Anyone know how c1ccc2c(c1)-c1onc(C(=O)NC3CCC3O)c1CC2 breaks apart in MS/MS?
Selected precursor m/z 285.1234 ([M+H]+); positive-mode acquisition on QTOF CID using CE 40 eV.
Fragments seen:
- high [30-100%]: 115.0546	127.0546	142.0656 [C10H8N+]	143.0496	170.0605 [C11H8NO+]	198.0553 [C12H8NO2+]
- mid [5-30%]: 167.0832 [C8H11N2O2+]	194.0967
